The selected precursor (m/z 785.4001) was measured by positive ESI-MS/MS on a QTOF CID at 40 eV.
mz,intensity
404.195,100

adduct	[2M+Na]+
neutral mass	381.2052
formula	C22H27N3O3
fragments	404.195 C22H27N3NaO3+
